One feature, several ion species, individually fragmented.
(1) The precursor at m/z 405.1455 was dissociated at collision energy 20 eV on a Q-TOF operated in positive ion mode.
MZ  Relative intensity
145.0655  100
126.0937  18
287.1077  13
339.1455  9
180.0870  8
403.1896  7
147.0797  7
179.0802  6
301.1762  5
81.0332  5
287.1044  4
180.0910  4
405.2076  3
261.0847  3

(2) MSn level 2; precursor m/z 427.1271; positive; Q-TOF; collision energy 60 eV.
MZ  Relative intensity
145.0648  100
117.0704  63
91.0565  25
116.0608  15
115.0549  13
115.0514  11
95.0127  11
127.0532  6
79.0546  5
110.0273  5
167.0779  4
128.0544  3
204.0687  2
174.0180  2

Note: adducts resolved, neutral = 404.1382 from 405.1455 as [M+H]+; 404.1379 from 427.1271 as [M+Na]+.
What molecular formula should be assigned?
C23H20N2O5
Major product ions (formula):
from the [M+Na]+ precursor, 145.0648 C10H9O+, 127.0532 C10H7+, 117.0704 C9H9+, 115.0549 C9H7+, 95.0127 C5H3O2+
Predicted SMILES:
CC(NC(=O)COc1cccc(NC(=O)c2ccco2)c1)c1cc2ccccc2o1
